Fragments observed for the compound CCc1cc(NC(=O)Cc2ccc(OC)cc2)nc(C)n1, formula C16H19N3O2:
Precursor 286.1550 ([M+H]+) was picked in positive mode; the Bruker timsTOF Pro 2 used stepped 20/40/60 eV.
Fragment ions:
major [> 30 %] at m/z 138.1033 [C7H12N3+].
moderate [5–30 %] at m/z 286.1553 [C16H20N3O2+]; 121.0672 [C8H9O+]; 123.0801 [C8H11O+]; 139.1002; 97.0770.
